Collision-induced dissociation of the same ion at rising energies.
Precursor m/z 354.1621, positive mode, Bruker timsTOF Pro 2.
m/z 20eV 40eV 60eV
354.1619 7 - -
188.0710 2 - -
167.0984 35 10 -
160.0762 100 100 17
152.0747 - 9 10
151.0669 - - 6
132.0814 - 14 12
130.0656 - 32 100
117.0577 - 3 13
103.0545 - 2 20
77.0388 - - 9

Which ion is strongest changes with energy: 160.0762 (C10H10NO+) at the low end, 130.0656 (C9H8N+) at the high end.
- What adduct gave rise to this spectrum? [M+H]+
- Which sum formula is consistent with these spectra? C20H20FN3O2
- Best-matching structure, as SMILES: COc1cccc2[nH]cc(CC(=O)N3CCN(C)c4ccc(F)cc43)c12
